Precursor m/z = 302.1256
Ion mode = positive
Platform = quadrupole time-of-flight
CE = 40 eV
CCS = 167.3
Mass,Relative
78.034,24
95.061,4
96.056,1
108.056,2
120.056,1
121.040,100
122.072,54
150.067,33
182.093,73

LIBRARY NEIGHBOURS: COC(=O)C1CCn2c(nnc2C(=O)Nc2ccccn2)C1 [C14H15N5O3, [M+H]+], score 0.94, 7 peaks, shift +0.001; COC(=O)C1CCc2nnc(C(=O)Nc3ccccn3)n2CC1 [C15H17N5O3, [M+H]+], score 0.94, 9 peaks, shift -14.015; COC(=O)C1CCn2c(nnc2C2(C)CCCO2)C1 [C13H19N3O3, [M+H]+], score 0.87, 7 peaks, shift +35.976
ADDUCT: [M+H]+
NEUTRAL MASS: 301.1175
CANDIDATE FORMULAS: C8H21Cl2N7O (-0.5 ppm), C14H15N5O3 (+2.8 ppm), C8H17F2N5O5 (-4.8 ppm), C10H21ClFN3O4 (-7.1 ppm); 33 CHNOPSFCl formulas within 10 ppm
FORMULA: C14H15N5O3
GROUPS: ester, amide, methoxy, pyridine
NAME: methyl 3-[(pyridin-2-yl)carbamoyl]-5H,6H,7H,8H-[1,2,4]triazolo[4,3-a]pyridine-6-carboxylate
SMILES: COC(=O)C1CCc2nnc(C(=O)Nc3ccccn3)n2C1
